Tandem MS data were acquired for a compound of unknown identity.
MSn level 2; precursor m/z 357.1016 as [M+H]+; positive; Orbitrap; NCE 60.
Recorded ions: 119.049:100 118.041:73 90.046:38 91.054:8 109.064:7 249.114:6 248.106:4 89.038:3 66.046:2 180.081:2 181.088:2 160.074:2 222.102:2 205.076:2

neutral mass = 356.0943
precursor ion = C17H17N4O3S+
fragments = 249.114 C15H13N4+; 119.049 C8H7O+; 91.054 C7H7+; 90.046 C7H6+; 89.038 C7H5+
formula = C17H16N4O3S
groups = amide; sulfone; benzene ring
smiles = CS(=O)(=O)Cc1ccc(C(=O)Nc2cccc(-c3ncn[nH]3)c2)cc1
